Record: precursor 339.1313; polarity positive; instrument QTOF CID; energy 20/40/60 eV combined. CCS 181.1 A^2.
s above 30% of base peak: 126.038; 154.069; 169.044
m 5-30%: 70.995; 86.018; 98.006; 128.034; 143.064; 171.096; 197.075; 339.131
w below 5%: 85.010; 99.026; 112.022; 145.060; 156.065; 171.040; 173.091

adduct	[M+H]+
neutral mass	338.1235
precursor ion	C15H23N4OS2+
fragments	197.075 C9H13N2OS+; 171.096 C8H15N2S+; 169.044 C7H9N2OS+; 154.069 C8H12NS+; 143.064 C6H11N2S+; 126.038 C6H8NS+; 98.006 C4H4NS+
formula	C15H22N4OS2
rdbe	7
groups	urea; thiazole
smiles	Cc1nc(CNC(=O)NCc2csc(C(C)(C)C)n2)sc1C
name	1-[(2-tert-butyl-1,3-thiazol-4-yl)methyl]-3-[(4,5-dimethyl-1,3-thiazol-2-yl)methyl]urea
